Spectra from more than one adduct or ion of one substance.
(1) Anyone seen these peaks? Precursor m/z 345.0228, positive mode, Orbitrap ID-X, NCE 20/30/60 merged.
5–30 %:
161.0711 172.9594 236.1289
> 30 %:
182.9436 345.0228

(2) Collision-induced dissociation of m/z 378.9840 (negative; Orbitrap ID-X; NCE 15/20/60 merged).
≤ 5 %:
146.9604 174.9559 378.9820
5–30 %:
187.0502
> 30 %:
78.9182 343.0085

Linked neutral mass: 344.0155 from 345.0228 as [M+H]+, 344.0146 from 378.9840 as [M+Cl]-
{"formula": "C16H13BrN2O2", "fragments": "from the [M+H]+ precursor, 182.9436 C7H4BrO+; 161.0711 C9H9N2O+", "smiles": "CN1C(=O)Cc2cc(NC(=O)c3cccc(Br)c3)ccc21", "name": "3-bromo-N-(1-methyl-2-oxo-2,3-dihydro-1H-indol-5-yl)benzamide"}
